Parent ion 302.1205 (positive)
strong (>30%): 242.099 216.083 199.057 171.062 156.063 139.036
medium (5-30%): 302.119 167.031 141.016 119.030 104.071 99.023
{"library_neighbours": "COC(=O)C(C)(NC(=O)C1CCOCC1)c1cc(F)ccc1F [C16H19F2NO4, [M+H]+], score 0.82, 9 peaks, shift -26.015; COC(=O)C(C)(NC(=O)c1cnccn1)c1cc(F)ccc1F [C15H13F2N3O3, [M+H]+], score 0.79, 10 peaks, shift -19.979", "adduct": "[M+H]+", "neutral_mass": "301.1126", "formula": "C14H17F2NO4", "smiles": "CC(OC)C(=O)NC(C)(C(=O)OC)c1cc(F)ccc1F", "name": "methyl 2-(2,5-difluorophenyl)-2-(2-methoxypropanamido)propanoate", "instrument": "Bruker timsTOF Pro 2", "collision_energy": "20/40/60 eV combined", "ccs": "160.1"}
